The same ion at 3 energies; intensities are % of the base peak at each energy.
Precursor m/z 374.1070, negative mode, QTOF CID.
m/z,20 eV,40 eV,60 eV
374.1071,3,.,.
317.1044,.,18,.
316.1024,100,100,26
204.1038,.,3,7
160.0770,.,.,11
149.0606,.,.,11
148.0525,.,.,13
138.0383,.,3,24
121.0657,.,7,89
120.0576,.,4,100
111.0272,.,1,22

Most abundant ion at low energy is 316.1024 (C17H18NO3S-); at high energy it is 120.0576 (C8H8O-).
What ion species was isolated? [M-H]-
So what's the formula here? C19H21NO5S
What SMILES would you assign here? c1c(C(=O)N2CCOC(c3ccsc3)C2)cc(C)c(OCC(=O)O)c1C
